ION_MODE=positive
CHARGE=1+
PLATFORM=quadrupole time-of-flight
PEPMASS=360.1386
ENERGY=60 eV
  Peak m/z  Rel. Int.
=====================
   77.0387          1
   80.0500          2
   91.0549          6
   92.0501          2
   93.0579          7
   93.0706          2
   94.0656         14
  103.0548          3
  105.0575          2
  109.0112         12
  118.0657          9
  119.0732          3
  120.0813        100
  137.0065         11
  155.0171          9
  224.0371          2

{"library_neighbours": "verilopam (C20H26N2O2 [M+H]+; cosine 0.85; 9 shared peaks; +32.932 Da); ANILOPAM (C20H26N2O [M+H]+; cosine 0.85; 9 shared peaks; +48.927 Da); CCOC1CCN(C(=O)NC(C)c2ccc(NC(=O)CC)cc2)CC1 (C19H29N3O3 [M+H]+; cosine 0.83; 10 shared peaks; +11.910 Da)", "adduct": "[M+H]+", "formula": "C18H21N3O3S", "fragments": "155.0171 C7H7O2S+, 137.0065 C7H5OS+, 120.0813 C8H10N+, 109.0112 C6H5S+, 94.0656 C6H8N+", "diagnostic_ions": "91.0549 = benzyl/tropylium", "smiles": "CC(Cc1ccncc1)NC(=O)N1CCS(=O)(=O)c2ccccc2C1"}
